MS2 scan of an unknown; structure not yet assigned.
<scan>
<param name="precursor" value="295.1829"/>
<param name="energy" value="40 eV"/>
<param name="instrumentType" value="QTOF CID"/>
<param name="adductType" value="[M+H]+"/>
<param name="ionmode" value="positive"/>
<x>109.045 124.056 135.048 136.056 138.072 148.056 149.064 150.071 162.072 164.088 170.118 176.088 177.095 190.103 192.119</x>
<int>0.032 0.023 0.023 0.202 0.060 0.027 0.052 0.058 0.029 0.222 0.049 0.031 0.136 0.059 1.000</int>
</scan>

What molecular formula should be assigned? C16H23FN2O2
Structure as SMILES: C1CC(NC(=O)COCC)CN(c2ccc(F)cc2C)C1
